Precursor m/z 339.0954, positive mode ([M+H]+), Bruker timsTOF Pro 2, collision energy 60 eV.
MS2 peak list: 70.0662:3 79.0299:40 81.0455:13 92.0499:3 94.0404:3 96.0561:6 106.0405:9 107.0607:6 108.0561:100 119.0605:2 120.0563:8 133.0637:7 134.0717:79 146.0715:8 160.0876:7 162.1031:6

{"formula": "C14H18N4O2S2", "smiles": "Cc1ccc(S(=O)(=O)NC2CCN(c3ncccn3)CC2)s1"}
